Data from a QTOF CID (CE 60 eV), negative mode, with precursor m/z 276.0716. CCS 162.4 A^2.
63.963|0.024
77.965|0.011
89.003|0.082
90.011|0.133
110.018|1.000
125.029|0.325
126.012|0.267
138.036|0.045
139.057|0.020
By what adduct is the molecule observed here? [M-H]-. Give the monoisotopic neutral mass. 277.0784. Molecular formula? C11H16FNO4S. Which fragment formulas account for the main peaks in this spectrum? 110.018 C6H3FO-, 90.011 C6H2O-, 89.003 C6HO-. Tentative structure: CCOc1cc(S(=O)(=O)NCC(C)O)ccc1F.
